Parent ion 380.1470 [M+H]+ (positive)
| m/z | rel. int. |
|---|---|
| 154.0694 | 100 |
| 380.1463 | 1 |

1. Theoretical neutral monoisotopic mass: 379.1388
2. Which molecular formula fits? C18H25N3O2S2
3. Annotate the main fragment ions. 154.0694 C8H12NS+
4. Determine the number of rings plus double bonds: 8
5. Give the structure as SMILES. Cc1csc(C(C)(CC)NS(=O)(=O)c2ccc3c(c2)N(C)CCC3)n1
6. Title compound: 1-methyl-N-[2-(4-methyl-1,3-thiazol-2-yl)butan-2-yl]-1,2,3,4-tetrahydroquinoline-7-sulfonamide
7. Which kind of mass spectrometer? Bruker timsTOF Pro 2
8. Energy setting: 20 eV
9. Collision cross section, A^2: 190.1
